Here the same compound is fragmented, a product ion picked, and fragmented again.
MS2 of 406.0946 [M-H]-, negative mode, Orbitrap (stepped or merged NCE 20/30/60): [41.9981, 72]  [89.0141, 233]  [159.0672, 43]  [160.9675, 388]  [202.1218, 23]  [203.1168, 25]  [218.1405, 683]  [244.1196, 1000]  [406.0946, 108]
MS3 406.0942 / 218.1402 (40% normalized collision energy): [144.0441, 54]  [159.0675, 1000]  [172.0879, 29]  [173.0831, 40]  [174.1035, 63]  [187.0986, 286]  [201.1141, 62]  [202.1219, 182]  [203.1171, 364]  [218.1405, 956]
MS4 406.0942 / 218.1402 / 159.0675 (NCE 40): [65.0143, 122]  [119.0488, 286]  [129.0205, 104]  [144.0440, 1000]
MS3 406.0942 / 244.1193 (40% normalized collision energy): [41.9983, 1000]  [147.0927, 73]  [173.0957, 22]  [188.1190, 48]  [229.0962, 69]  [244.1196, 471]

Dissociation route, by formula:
C17H18Cl2N7O-, minus C6H2Cl2N2O gives C11H16N5-, minus C3H9N gives C8H7N4-
C17H18Cl2N7O-, minus C5H4Cl2N2 gives C12H14N5O-
{"formula": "C17H19Cl2N7O", "smiles": "Cc1nn(C)c2nc(NNC(=O)Nc3cc(Cl)nc(Cl)c3)cc(C(C)C)c12"}
